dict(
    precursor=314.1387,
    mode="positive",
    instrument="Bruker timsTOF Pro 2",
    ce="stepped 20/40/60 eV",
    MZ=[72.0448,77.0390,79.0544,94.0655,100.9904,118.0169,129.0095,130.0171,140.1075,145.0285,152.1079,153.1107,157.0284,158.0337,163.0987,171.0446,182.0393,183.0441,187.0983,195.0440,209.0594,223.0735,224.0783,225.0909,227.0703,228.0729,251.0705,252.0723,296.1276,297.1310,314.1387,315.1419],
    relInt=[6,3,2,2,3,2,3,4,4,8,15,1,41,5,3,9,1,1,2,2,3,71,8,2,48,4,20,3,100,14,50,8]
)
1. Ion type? [M+H]+
2. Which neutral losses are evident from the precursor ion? H2O (water) to 296.1276
3. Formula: C13H20ClN5O2
4. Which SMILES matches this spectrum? CN(C)C(=O)CC1(O)CCCN(c2ncnc(N)c2Cl)C1
